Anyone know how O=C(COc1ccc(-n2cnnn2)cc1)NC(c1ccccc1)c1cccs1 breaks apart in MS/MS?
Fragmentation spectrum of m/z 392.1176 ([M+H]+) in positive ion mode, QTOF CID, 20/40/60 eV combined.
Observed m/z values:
  128.0626|7
  129.0704|22
  163.0619|5 C7H7N4O+
  171.0267|4 C11H7S+
  172.0343|5 C11H8S+
  173.0427|100 C11H9S+
  392.1183|11 C20H18N5O2S+
